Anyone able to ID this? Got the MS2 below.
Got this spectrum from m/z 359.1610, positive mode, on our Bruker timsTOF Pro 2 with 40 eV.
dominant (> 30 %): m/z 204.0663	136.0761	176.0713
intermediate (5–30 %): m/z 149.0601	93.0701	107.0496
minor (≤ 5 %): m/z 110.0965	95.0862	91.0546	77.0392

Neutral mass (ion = [M+H]+): 359.1610 - 1.0073 = 358.1537 Da.
Candidates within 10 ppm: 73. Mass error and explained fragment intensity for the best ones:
C12H22N8O3S +0.5 ppm, 100%
C19H22N2O5 +2.4 ppm, 100%
C17H24F2N2O2S +3.0 ppm, 100%
C13H23N6O4P +5.3 ppm, 100%
C9H21ClF2N10O -5.3 ppm, 75%
Coverage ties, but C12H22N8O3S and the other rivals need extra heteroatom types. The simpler C19H22N2O5 is right (+2.4 ppm; RDBE 10).
With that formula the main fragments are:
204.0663 C11H10NO3+, loss of C8H13NO2
176.0713 C10H10NO2+, loss of C9H13NO3
149.0601 C9H9O2+, loss of C10H14N2O3
136.0761 C8H10NO+, loss of C11H13NO4
110.0965 C7H12N+, loss of C12H11NO5
107.0496 C7H7O+, loss of C12H16N2O4
93.0701 C7H9+, loss of C12H14N2O5
Fragment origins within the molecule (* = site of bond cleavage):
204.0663 *C(=O)c1cc2cc(OC)c(OC)cc2[nH]1
176.0713 *c1cc2cc(OC)c(OC)cc2[nH]1
110.0965 *N1CCC2(*)CCCC12
Confirmed: COc1cc2cc(C(=O)N3CCC4(C(=O)O)CCCC34)[nH]c2cc1OC (C19H22N2O5).
